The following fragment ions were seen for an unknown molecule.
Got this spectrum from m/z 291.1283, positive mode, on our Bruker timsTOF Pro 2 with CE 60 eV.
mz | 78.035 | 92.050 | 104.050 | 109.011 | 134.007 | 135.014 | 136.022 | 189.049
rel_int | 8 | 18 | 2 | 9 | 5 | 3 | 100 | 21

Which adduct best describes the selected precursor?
[M+H]+
Neutral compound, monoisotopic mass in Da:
290.1201
Which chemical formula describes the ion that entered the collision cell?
C14H19N4OS+
Peak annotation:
189.049 C10H9N2S+; 78.035 C5H4N+
Identify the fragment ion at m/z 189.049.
C10H9N2S+
Going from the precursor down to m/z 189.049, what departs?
C4H10N2O
Give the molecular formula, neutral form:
C14H18N4OS
double_bond_equivalents:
8
Functional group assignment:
amide, tertiary amine, pyridine, thiazole
SMILES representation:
CN(C)CC(=O)NCCc1nc(-c2ccccn2)cs1
